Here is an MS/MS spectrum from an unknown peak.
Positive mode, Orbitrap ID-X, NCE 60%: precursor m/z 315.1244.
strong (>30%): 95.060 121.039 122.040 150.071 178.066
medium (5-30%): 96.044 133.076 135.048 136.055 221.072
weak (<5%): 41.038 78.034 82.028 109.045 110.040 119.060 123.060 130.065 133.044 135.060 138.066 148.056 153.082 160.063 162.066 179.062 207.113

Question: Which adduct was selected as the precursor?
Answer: [M+H]+
Question: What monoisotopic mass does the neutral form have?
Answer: 314.1179
Question: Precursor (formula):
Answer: C16H16FN4O2+
Question: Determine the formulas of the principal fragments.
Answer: 178.066 C10H9FNO+; 121.039 C6H5N2O+; 95.060 C5H7N2+
Question: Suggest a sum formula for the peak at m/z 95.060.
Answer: C5H7N2+
Question: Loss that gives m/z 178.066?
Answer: C6H7N3O
Question: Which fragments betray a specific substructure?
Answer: 109.045 = fluorobenzyl
Question: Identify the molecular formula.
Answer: C16H15FN4O2
Question: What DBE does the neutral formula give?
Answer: 11
Question: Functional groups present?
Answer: lactam, urea, benzene ring, pyridine, aryl fluoride
Question: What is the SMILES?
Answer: O=C(Nc1ccccn1)NC1CC(=O)N(c2ccc(F)cc2)C1
